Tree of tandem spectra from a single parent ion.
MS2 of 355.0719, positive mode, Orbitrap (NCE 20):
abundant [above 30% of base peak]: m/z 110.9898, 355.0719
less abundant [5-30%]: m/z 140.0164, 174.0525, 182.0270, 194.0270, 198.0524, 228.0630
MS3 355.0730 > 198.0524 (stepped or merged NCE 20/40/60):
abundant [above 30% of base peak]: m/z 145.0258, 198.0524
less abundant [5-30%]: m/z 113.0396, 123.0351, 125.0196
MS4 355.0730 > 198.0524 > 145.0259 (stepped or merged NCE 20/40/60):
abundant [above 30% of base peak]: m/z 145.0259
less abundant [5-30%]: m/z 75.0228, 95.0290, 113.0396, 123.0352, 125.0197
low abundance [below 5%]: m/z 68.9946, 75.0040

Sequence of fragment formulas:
C16H14F3N2O2S+ -(C6H7NO2S)-> C10H7F3N+ -(C3H3N)-> C7H4F3+
1. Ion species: [M+H]+
2. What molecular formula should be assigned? C16H13F3N2O2S
3. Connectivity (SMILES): O=C(Nc1ccccc1C(F)(F)F)C1CN(C(=O)c2cccs2)C1
